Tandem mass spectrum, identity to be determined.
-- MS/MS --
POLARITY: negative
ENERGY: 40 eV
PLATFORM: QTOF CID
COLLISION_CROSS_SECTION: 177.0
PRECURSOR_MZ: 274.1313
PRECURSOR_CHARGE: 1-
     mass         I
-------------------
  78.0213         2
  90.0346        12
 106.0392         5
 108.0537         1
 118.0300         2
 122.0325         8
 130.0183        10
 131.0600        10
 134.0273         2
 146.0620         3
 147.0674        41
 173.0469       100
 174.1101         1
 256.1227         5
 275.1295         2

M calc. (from [M-H]-): 274.1313 + 1.0073 = 275.1386 Da
Candidates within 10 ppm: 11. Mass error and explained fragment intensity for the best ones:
C13H17N5O2 +1.3 ppm, 94%
C8H18ClN9 +4.4 ppm, 65%
C11H22N3O3P -4.7 ppm, 87%
C12H21NO6 +6.1 ppm, 75%
best_formula=C13H17N5O2 ppm_error=+1.3 rdbe=8
Working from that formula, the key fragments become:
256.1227 C13H14N5O-, loss of water (H2O)
173.0469 C8H5N4O-, loss of C5H11NO
147.0674 C7H7N4-, loss of C6H9NO2
90.0346 C6H4N-, loss of C7H12N4O2
These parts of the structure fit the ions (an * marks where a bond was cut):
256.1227 *C1CCCN(C(=O)Nc2ccc3nc(C)nn3c2)C1
173.0469 *C(=O)Nc1ccc2nc(C)nn2c1
147.0674 *Nc1ccc2nc(C)nn2c1
Final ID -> Cc1nc2ccc(NC(=O)N3CCCC(O)C3)cn2n1 | C13H17N5O2
WARNING: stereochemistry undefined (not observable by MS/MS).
